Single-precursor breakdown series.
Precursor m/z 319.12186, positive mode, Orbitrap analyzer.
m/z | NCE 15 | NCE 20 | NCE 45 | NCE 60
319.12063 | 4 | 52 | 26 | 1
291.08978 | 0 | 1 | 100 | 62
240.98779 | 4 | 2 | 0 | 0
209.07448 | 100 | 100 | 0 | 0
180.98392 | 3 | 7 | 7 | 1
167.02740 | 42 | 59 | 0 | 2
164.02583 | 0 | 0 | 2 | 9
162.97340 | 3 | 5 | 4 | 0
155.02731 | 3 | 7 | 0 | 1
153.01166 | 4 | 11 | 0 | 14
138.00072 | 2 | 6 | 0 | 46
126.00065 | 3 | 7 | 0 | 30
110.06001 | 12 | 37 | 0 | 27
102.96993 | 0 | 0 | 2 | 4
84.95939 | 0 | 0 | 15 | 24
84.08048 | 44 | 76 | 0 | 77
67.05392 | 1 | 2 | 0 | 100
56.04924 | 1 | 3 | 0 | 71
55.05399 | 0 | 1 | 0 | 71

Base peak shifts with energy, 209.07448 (C10H13N2OS+) first, then 67.05392 (C5H7+) at the top of the ramp.
Question: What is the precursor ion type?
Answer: [M+H]+
Question: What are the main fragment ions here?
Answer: 291.08978 C13H15N4O2S+; 209.07448 C10H13N2OS+; 167.02740 C7H7N2OS+; 153.01166 C6H5N2OS+; 138.00072 C6H4NOS+; 126.00065 C5H4NOS+; 110.06001 C6H8NO+; 84.08048 C5H10N+
Question: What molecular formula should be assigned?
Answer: C15H18N4O2S
Question: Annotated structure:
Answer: c1cc(C)nnc1OC1CCN(C(=O)Nc2cccs2)CC1
